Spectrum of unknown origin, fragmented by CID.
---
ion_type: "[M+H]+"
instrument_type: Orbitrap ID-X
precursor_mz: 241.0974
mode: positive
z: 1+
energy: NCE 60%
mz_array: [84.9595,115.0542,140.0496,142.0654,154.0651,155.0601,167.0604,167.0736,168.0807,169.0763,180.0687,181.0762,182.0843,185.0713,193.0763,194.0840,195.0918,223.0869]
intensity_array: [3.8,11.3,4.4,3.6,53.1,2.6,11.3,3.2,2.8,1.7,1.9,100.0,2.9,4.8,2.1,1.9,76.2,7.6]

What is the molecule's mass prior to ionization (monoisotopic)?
240.0899
Give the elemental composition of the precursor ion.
C14H13N2O2+
What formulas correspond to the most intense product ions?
223.0869 C14H11N2O+; 195.0918 C13H11N2+; 181.0762 C12H9N2+; 167.0604 C11H7N2+
Annotate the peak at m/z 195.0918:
C13H11N2+
Characteristic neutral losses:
H2O (water) to 223.0869, CH2O2 (formic acid (or H2O + CO)) to 195.0918, C2H4O2 (acetic acid) to 181.0762, C3H6O2 (C3H6O2 (methyl acetate or propionic acid)) to 167.0604
Anyone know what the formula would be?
C14H12N2O2
What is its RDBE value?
10
What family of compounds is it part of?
Harmala alkaloids
Classification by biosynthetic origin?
Alkaloids / Tryptophan alkaloids / Carboline alkaloids
Substructures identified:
carboxylic acid; benzene ring; pyridine; indole
Putative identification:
3-(9H-pyrido(3,4-b)indol-1-yl)propanoic acid
SMILES:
O=C(O)CCc1nccc2c1[nH]c1ccccc12
